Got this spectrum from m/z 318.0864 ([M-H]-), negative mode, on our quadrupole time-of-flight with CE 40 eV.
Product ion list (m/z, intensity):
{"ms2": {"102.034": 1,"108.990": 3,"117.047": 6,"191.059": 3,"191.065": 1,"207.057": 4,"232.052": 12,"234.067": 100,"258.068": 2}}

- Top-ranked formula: C16H12F3N3O
- Molecule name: 3,3,3-trifluoro-N-[4-(1H-indazol-1-yl)phenyl]propanamide
- Structure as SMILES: O=C(CC(F)(F)F)Nc1ccc(-n2ncc3ccccc32)cc1
